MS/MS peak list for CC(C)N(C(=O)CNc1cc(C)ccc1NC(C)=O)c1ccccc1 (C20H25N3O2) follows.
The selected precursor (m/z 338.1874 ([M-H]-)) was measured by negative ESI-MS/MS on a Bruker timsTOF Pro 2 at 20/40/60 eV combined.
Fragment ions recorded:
| m/z | rel. int. | ion |
|---|---|---|
| 338.1892 | 11 | C20H24N3O2- |
| 296.1763 | 100 | C18H22N3O- |
| 237.1054 | 4 |  |
| 207.0943 | 10 | C14H11N2- |
| 195.0923 | 4 |  |
| 194.0834 | 3 |  |
| 163.1227 | 3 | C10H15N2- |
| 161.0708 | 4 | C9H9N2O- |
| 131.0612 | 20 | C8H7N2- |
| 121.0778 | 3 | C7H9N2- |
| 118.0647 | 2 | C8H8N- |
Ion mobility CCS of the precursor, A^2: 182.0
